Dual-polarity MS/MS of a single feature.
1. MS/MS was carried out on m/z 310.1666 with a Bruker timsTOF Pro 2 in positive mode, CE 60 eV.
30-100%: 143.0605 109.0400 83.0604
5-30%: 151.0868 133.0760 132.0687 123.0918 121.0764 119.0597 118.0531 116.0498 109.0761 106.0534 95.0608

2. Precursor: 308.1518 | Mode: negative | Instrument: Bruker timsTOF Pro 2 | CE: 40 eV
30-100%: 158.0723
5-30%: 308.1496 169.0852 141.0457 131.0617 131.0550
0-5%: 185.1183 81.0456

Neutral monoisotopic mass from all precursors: 309.1593 from 310.1666 as [M+H]+; 309.1591 from 308.1518 as [M-H]-.
- What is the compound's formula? C17H19N5O
- Determine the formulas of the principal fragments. from the [M-H]- precursor, 158.0723 C9H8N3-; 141.0457 C9H5N2-; 131.0617 C8H7N2-; 81.0456 C4H5N2-
- What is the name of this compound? 8-methyl-N-[(2S,3S)-2-(1-methyl-1H-imidazol-2-yl)oxolan-3-yl]quinazolin-4-amine
- Translate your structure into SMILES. Cc1cccc2c(NC3CCOC3c3nccn3C)ncnc12
